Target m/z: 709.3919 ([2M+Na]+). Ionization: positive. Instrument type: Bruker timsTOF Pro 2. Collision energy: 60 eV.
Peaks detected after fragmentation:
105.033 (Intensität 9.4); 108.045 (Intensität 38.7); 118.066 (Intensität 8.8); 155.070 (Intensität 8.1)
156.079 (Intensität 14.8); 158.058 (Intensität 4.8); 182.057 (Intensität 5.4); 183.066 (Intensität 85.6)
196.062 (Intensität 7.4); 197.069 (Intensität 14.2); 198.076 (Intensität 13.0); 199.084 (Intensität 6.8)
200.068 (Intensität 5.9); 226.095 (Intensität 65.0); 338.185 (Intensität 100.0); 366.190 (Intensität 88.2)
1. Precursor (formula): C36H50N10NaO4+
2. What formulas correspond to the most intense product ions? 366.190 C18H25N5NaO2+; 118.066 C8H8N+; 105.033 C7H5O+
3. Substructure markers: 105.033 = benzoyl
4. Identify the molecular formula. C18H25N5O2
5. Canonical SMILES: c1(C(=O)N(C)Cc2nnn(CC(O)CC3CCCC3)n2)ccccc1
